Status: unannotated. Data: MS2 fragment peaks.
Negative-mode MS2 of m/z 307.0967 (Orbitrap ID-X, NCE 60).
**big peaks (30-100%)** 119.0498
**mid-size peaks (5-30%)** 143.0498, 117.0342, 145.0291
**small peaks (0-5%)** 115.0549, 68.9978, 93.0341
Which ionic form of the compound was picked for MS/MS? [M-H]-. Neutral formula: C19H16O4. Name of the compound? Bisdemethoxycurcumin. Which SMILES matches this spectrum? O=C(C=Cc1ccc(O)cc1)CC(=O)C=Cc1ccc(O)cc1.
